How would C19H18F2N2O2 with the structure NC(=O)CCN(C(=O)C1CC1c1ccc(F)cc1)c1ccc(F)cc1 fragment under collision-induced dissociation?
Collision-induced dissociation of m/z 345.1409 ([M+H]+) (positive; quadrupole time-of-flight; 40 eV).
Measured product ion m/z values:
Ion at 109.045, int. 5
Ion at 115.055, int. 17
Ion at 124.056, int. 13
Ion at 133.045, int. 7
Ion at 135.061, int. 76
Ion at 145.046, int. 95
Ion at 163.056, int. 100
Ion at 173.052, int. 10
